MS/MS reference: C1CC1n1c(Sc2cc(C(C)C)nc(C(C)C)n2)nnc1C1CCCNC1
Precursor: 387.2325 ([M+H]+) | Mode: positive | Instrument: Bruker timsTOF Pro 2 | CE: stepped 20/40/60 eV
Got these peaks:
faint (≤ 5 %): [192.1509,303.1425,318.1634 [C15H22N6S+]]
moderate (5–30 %): [273.2088,331.1714 [C16H23N6S+],345.1873 [C17H25N6S+],346.1941 [C17H26N6S+]]
intense (> 30 %): [387.2338 [C20H31N6S+]]
